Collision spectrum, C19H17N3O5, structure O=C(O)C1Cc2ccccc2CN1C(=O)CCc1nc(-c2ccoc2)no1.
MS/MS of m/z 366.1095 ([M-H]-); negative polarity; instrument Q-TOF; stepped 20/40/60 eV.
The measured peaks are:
strong (>30%): 176.0720 366.1105 322.1207
medium (5-30%): 148.0280 130.0663 174.0924
weak (<5%): 98.0247 189.0302 105.0713 187.0880 229.0988 92.0146
